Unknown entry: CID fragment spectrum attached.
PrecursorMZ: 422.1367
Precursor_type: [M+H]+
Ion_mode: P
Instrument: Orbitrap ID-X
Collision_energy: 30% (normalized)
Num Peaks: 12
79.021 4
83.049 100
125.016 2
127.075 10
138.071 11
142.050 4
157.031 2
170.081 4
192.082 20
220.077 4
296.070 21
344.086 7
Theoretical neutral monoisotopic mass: 421.1308. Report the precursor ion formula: C19H24N3O6S+. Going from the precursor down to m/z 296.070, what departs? C7H10O2. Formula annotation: C19H23N3O6S. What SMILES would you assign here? Cc1ccc(S(=O)(=O)CCc2noc(C(=O)N3CCC4(CC3)OCCO4)n2)cc1. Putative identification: 8-{3-[2-(4-METHYLBENZENESULFONYL)ETHYL]-1,2,4-OXADIAZOLE-5-CARBONYL}-1,4-DIOXA-8-AZASPIRO[4.5]DECANE.
